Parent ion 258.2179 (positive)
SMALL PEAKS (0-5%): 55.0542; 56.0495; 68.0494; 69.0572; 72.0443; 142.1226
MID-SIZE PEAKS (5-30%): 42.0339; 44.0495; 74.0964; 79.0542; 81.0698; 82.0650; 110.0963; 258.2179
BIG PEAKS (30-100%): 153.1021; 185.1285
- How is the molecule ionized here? [M+H]+
- Formulas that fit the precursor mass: C13H27N3O2 (+1.2 ppm)
- Formula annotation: C13H27N3O2
- Which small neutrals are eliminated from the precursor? C4H11N (diethylamine) to 185.1285
- RDB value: 2
- Best-matching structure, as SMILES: CCN(CC)C(=O)NCC1(COC)CCNCC1
- Instrument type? Orbitrap ID-X, MSn scans merged into one pseudo-MS2
- Which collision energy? stepped or merged NCE 15/20/40/60
